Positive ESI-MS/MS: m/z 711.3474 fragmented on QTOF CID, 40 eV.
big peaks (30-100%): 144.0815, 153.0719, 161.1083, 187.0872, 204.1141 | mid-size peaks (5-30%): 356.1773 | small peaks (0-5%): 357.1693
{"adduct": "[2M+H]+", "neutral_mass": "355.1696", "formula": "C20H22FN3O2", "fragments": "356.1773 C20H23FN3O2+", "groups": "methoxy, urea, benzene ring, indole, aryl fluoride", "smiles": "COc1ccc(C(C)NC(=O)NCCc2c[nH]c3ccccc23)cc1F", "name": "1-[1-(3-fluoro-4-methoxyphenyl)ethyl]-3-[2-(1H-indol-3-yl)ethyl]urea"}
